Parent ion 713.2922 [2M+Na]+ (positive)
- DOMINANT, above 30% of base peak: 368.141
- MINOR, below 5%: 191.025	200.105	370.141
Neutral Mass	345.1511
Formula	C18H23N3O2S
Fragments	368.141 C18H23N3NaO2S+
Smiles	COc1ccc2c(c1)CCCN(C(=O)NC(C)c1ncc(C)s1)C2
Name	7-methoxy-N-[1-(5-methyl-1,3-thiazol-2-yl)ethyl]-2,3,4,5-tetrahydro-1H-2-benzazepine-2-carboxamide
Instrument	Bruker timsTOF Pro 2
Collision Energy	20/40/60 eV combined
Ccs	257.5
